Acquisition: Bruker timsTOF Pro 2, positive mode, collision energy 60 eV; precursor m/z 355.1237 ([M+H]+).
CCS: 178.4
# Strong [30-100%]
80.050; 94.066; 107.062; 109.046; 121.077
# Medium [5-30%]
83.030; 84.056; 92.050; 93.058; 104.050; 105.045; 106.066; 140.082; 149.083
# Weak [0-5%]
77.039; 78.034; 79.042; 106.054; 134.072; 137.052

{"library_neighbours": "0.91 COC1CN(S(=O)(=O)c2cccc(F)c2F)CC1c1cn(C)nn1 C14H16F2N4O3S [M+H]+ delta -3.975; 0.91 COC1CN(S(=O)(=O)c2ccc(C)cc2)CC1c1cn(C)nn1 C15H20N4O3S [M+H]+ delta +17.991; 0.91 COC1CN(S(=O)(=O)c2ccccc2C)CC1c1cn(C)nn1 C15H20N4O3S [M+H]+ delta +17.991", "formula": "C15H19FN4O3S", "fragments": "140.082 C6H10N3O+; 109.046 C7H6F+; 105.045 C6H5N2+; 84.056 C3H6N3+; 80.050 C5H6N+; 78.034 C5H4N+; 77.039 C6H5+", "diagnostic_ions": "109.046 = fluorobenzyl; 77.039 = phenyl", "groups": "methoxy, sulfonamide, benzene ring, pyrrolidine, aryl fluoride", "smiles": "COC1CN(S(=O)(=O)c2c(C)cccc2F)CC1c1cn(C)nn1"}
